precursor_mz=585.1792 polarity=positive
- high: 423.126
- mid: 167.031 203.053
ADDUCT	[M+Na]+
FORMULA	C24H34O15
FRAGMENTS	423.126 C18H24NaO10+, 203.053 C6H12NaO6+, 167.031 C6H8NaO4+
CLASS	Phenylpropanoids and polyketides > Cinnamic acids and derivatives
GROUPS	ester, alcohol, methoxy, glycoside, benzene ring
SMILES	O(C)c1c(OC)cc(C=CC(=O)OC2C(O)C(CO)OC2(CO)OC2OC(CO)C(O)C(O)C2O)cc1OC
NAME	Glomeratose A
INSTRUMENT	Orbitrap ID-X
COLLISION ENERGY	NCE 45%
